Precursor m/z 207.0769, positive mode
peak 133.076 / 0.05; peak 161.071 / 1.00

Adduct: [M+H]+
Formula: C10H10N2O3
Fragments: 161.071 C9H9N2O+, 133.076 C8H9N2+
Rdbe: 7
Smiles: Cn1c(=O)n(CC(=O)O)c2ccccc21
Instrument: Orbitrap ID-X
Collision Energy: 30% (normalized)
